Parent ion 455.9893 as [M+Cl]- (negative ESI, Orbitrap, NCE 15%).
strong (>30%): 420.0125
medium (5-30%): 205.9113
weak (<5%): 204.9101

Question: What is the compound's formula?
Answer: C15H14F3N3O2S3
Question: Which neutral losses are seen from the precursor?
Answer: ClH (hydrogen chloride) to 420.0125
Question: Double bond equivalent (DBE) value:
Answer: 9
Question: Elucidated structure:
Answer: Cc1sc(-c2cc(C(F)(F)F)[nH]n2)cc1S(=O)(=O)NCCc1cccs1
Question: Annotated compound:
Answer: 2-METHYL-N-[2-(THIOPHEN-2-YL)ETHYL]-5-[5-(TRIFLUOROMETHYL)-1H-PYRAZOL-3-YL]THIOPHENE-3-SULFONAMIDE
